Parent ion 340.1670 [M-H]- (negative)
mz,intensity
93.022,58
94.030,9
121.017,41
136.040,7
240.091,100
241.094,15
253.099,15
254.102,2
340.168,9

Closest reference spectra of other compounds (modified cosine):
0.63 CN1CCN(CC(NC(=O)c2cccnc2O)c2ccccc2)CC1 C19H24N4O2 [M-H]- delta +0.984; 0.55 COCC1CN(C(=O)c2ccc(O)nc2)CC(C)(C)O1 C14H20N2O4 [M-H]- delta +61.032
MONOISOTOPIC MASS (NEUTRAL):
341.1739
Formula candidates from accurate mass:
C19H23N3O3 (+1.0 ppm), C19H26ClF2N (+6.1 ppm), C16H33Cl2NS (+9.4 ppm); 42 CHNOPSFCl formulas within 10 ppm
Formula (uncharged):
C19H23N3O3
What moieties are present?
amide; tertiary amine; benzene ring; pyridine; morpholine
What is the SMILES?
Cc1ccc(C(CN2CCOCC2)NC(=O)c2cccnc2O)cc1
Putative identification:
2-hydroxy-N-[1-(4-methylphenyl)-2-(morpholin-4-yl)ethyl]pyridine-3-carboxamide
MS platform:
Bruker timsTOF Pro 2
Collision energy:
40 eV
Collision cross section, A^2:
188.8
